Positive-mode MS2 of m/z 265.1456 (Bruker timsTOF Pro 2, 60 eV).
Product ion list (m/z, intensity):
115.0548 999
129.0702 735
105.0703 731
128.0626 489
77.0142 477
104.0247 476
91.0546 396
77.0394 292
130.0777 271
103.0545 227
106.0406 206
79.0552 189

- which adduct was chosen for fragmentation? [M+H]+
- Possible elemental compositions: C13H17FN4O (-1.2 ppm), C16H16N4 (+3.1 ppm), C8H17F5N4 (+3.7 ppm), C13H22F2OS (+9.0 ppm); 14 CHNOPSFCl formulas within 10 ppm
- What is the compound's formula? C16H16N4
- Write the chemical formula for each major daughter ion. 129.0702 C10H9+, 128.0626 C10H8+, 115.0548 C9H7+, 105.0703 C8H9+, 77.0142 C4HN2+
- Canonical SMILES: Cc1ccccc1C1CCCN1c1cnc(C#N)cn1
